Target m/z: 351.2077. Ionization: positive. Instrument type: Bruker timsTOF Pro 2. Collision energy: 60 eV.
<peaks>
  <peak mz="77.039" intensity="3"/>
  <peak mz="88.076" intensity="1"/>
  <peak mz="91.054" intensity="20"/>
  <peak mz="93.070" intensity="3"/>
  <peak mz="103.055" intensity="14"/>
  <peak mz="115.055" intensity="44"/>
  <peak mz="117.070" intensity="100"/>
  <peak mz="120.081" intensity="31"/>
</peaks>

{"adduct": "[M+H]+", "formula": "C22H26N2O2", "smiles": "C1CN(C(=O)C(Cc2ccccc2)NC2Cc3ccccc3C2)CCO1"}
